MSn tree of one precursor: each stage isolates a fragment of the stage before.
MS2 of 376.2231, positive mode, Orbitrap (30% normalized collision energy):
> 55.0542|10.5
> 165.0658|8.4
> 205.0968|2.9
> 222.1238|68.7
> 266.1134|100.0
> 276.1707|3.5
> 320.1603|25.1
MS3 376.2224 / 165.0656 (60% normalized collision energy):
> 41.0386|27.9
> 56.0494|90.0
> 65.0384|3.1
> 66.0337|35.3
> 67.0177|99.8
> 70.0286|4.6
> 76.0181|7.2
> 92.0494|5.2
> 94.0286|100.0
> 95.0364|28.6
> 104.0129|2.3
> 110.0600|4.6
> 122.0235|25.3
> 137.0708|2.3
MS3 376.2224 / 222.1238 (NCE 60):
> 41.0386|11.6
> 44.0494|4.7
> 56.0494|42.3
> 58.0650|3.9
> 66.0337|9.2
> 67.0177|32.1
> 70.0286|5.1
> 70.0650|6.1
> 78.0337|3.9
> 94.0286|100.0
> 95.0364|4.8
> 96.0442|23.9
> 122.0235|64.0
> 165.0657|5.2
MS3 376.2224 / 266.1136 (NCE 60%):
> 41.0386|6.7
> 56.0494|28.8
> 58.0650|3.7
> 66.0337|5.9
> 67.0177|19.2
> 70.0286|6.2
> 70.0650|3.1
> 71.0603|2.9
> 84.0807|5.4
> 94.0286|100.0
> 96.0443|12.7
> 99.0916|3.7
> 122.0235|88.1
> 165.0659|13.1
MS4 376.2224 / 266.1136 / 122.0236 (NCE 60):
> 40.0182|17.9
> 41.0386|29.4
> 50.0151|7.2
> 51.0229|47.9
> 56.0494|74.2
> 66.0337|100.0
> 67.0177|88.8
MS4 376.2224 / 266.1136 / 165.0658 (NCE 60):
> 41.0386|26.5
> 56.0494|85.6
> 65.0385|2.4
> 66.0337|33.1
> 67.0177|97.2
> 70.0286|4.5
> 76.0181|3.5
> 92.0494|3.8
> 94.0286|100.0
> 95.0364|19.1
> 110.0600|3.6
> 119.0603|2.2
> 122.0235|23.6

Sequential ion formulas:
C20H30N3O4+, minus C12H21NO2 gives C8H9N2O2+
C20H30N3O4+, minus C9H14O2 gives C11H16N3O2+
C20H30N3O4+, minus C8H14 gives C12H16N3O4+, minus C6H12N2O2 gives C6H4NO2+
C20H30N3O4+, minus C8H14 gives C12H16N3O4+, minus C4H7NO2 gives C8H9N2O2+
What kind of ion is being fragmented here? [M+H]+. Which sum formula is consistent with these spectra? C20H29N3O4. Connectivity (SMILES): CC1CN(C(=O)OC(C)(C)C)CCN1C(=O)c1ccnc(OCC2CC2)c1. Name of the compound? tert-butyl 4-[2-(cyclopropylmethoxy)pyridine-4-carbonyl]-3-methylpiperazine-1-carboxylate.
